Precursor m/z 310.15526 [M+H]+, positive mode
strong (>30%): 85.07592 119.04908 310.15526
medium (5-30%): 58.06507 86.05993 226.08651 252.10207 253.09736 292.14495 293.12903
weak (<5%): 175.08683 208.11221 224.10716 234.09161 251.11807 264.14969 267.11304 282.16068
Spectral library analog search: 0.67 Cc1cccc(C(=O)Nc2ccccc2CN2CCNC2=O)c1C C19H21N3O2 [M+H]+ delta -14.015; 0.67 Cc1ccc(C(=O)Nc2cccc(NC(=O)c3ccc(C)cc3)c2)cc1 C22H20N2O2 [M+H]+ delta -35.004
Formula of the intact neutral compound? C18H19N3O2
Tentative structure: Cc1ccc(-c2cc(N3CCN(C)CC3)c(C#N)c(=O)o2)cc1
Instrument: Orbitrap ID-X
Which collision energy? NCE 30%
